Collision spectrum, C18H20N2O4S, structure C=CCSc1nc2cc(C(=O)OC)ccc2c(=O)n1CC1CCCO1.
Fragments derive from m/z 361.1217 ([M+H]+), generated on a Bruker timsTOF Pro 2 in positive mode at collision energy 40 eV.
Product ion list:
DOMINANT (above 30% of base peak): 220.0068	237.0334	277.0647
INTERMEDIATE (5-30%): 67.0545	85.0651	101.0423	178.0506	203.0457	218.0818	222.0050	236.0243	261.0335	279.0608	303.0802
MINOR (below 5%): 84.0571	186.0552	204.0298	205.0599	289.0644	361.1239
Ion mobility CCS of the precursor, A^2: 183.8
